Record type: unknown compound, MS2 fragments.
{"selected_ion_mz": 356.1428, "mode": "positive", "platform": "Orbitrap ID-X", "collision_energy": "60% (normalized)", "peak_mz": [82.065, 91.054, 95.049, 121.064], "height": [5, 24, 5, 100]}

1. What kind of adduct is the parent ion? [M+H]+
2. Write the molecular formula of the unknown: C19H21N3O2S
3. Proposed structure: COc1cccc(CN2CCC(c3nnc(-c4ccsc4)o3)CC2)c1
